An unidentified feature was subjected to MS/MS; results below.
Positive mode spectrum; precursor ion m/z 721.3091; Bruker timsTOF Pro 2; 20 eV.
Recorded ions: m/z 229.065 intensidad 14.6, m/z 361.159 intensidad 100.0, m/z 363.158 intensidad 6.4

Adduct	[2M+H]+
Neutral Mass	360.1508
Precursor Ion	C38H49N4O6S2+
Formula	C19H24N2O3S
Rdbe	9
Groups	amide; sulfonamide; benzene ring
Smiles	CC(=O)Nc1cc(S(=O)(=O)NC(C)CCc2ccccc2)ccc1C
